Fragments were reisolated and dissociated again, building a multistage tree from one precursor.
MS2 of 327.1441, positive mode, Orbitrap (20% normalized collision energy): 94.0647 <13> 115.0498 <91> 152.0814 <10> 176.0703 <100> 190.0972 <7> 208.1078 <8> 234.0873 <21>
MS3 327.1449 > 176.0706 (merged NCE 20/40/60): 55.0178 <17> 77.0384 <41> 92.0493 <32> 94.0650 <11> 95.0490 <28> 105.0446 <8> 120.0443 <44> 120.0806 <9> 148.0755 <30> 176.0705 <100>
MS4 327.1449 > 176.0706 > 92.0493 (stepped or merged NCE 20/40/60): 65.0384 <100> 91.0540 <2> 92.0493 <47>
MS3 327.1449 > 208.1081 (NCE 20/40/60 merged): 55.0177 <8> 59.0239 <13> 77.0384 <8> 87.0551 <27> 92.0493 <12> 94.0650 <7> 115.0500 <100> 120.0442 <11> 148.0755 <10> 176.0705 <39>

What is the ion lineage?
C17H19N4O3+ -(C7H9N3O)-> C10H10NO2+ -(C4H4O2)-> C6H6N+
C17H19N4O3+ -(C7H5NO)-> C10H14N3O2+
{"adduct": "[M+H]+", "formula": "C17H18N4O3", "smiles": "O=C(CCC(=O)Nc1ccccc1)NNC(=O)Nc1ccccc1", "name": "2-(4-anilino-4-oxobutanoyl)-N-phenylhydrazinecarboxamide"}
